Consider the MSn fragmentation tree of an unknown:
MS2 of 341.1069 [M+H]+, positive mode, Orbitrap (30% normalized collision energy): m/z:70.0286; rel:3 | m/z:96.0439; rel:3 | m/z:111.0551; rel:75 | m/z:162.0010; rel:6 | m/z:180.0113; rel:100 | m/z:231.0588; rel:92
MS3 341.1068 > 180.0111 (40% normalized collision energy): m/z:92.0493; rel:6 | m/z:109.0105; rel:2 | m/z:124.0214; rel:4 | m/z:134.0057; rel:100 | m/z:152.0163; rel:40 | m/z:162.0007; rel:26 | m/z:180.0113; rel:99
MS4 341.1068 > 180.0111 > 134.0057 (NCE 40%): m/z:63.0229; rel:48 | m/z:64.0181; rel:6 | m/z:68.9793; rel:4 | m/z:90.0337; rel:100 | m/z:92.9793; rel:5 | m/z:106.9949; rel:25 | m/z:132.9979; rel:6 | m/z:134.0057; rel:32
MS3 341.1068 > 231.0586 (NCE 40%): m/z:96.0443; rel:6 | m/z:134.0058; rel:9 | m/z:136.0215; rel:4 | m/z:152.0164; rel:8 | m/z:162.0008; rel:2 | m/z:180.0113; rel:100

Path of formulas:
C17H17N4O2S+ -(C5H6N2O)-> C12H11N2OS+
{"formula": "C17H16N4O2S", "smiles": "Cc1nccc(OC2CCN(C(=O)c3nc4ccccc4s3)C2)n1", "name": "2-{3-[(2-methylpyrimidin-4-yl)oxy]pyrrolidine-1-carbonyl}-1,3-benzothiazole"}
